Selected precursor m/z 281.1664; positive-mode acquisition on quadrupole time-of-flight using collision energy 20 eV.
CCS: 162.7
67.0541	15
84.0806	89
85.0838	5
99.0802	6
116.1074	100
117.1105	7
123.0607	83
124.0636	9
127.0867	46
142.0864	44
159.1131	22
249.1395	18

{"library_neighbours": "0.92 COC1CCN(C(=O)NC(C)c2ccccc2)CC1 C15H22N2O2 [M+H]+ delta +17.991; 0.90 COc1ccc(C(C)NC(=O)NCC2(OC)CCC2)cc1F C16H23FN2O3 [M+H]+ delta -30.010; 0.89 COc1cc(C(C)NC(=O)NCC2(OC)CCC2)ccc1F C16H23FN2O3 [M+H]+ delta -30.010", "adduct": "[M+H]+", "neutral_mass": "280.1587", "formula": "C15H21FN2O2", "name": "1-[(1R)-1-(4-fluorophenyl)ethyl]-3-{[(1s,3s)-3-methoxycyclobutyl]methyl}urea", "smiles": "c1cc(F)ccc1C(C)NC(=O)NCC1CC(OC)C1"}
